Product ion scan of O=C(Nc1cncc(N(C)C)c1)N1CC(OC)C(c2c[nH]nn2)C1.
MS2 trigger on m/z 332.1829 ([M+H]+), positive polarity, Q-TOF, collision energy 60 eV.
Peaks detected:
80.0502 = 0.03 C5H6N+
93.0452 = 0.02 C5H5N2+
94.0656 = 0.03
109.0766 = 0.05 C6H9N2+
120.0324 = 0.12
121.0404 = 0.31 C6H5N2O+
135.0558 = 0.08 C7H7N2O+
148.0513 = 0.74 C7H6N3O+
162.0668 = 0.02 C8H8N3O+
164.0824 = 1.00 C8H10N3O+
CCS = 188.1
